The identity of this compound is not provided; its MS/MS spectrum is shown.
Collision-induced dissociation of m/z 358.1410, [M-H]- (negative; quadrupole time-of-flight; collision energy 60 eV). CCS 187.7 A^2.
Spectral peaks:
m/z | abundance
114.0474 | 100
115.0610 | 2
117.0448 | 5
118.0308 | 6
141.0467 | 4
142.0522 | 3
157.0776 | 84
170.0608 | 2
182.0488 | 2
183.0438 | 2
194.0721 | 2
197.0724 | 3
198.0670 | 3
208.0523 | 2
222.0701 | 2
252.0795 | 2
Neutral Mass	359.1481
Precursor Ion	C18H20N3O5-
Fragments	157.0776 C10H9N2-, 141.0467 C9H5N2-, 118.0308 C7H4NO-
Formula	C18H21N3O5
Rdbe	10
Groups	carboxylic acid, amide, methoxy, benzene ring, morpholine, pyrazole
Smiles	COc1ccccc1-c1nn(C)cc1C(=O)N1CCOC(CC(=O)O)C1
